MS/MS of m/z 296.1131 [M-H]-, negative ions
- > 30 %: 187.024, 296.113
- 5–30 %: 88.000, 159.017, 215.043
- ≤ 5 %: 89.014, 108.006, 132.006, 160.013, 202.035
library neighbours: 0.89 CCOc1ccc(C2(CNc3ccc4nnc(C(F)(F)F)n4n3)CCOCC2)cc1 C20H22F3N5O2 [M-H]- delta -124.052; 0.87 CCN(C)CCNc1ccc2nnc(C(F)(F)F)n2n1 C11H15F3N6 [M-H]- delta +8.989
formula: C13H14F3N5
fragments: 187.024 C6H2F3N4-
smiles: FC(F)(F)c1nnc2ccc(NCC3CC=CCC3)nn12
instrument: Bruker timsTOF Pro 2
collision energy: stepped 20/40/60 eV
